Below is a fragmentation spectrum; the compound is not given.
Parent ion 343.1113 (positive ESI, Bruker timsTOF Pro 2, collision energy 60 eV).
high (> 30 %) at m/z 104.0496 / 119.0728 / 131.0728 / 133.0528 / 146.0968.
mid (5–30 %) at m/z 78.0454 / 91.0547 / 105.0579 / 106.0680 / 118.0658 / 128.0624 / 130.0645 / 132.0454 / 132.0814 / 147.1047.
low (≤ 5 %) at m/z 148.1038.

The [M+H]+ assignment implies a neutral mass of 343.1113 - 1.0073 = 342.1040 Da.
Mass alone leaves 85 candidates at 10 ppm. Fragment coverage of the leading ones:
C16H12F2N6O -0.1 ppm, 99%
C18H18N2O3S +0.6 ppm, 99%
C11H18N8OS2 -1.4 ppm, 99%
C13H13F3N6O2 -3.5 ppm, 99%
Fragment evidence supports C18H18N2O3S and C16H12F2N6O equally; accepted formula C18H18N2O3S at +0.6 ppm with RDBE 11.
Annotated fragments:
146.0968 C10H12N+, loss of C8H7NO3S
133.0528 C8H7NO+, loss of C10H12NO2S
131.0728 C9H9N+, loss of C9H10NO3S
119.0728 C8H9N+, loss of C10H10NO3S
104.0496 C7H6N+, loss of C11H13NO3S
Putative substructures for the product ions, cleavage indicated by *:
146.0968 *Nc1cccc2c1CCCC2
133.0528 *c1ccc2c(c1)CC(=O)N2
Formula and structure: C18H18N2O3S; O=C1Cc2cc(S(=O)(=O)Nc3cccc4c3CCCC4)ccc2N1
